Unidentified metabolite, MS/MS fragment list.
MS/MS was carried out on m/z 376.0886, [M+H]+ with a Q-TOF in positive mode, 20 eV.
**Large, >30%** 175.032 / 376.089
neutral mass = 375.0808
formula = C18H18ClN3O2S
rdbe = 11
groups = thioether; benzene ring; aryl chloride
smiles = O=c1[nH]nc(SCc2cc(Cl)cc3ccccc23)n1CC1CCCO1
